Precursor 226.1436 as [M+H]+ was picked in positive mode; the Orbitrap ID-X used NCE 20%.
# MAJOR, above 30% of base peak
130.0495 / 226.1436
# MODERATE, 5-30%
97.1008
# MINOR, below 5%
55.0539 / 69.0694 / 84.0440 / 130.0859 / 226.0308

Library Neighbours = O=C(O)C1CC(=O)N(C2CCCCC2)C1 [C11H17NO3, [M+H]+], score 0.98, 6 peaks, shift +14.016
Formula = C12H19NO3
Fragments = 130.0859 C6H12NO2+, 130.0495 C5H8NO3+, 97.1008 C7H13+, 84.0440 C4H6NO+, 55.0539 C4H7+
Smiles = CC1CCC(N2CC(C(=O)O)CC2=O)CC1
